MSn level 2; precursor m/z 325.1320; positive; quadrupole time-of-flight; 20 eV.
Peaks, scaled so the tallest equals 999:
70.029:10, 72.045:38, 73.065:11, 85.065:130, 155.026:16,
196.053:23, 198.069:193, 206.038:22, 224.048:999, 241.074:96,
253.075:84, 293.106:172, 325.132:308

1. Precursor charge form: [M+H]+
2. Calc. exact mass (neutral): 324.1241
3. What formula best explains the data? C16H21ClN2O3
4. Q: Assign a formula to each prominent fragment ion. 293.106 C15H18ClN2O2+, 241.074 C11H14ClN2O2+, 224.048 C11H11ClNO2+, 198.069 C10H13ClNO+, 85.065 C5H9O+
5. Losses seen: CH4O (methanol) to 293.106
6. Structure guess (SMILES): COC1(C)CC1NC(=O)N1CCOC(c2cccc(Cl)c2)C1
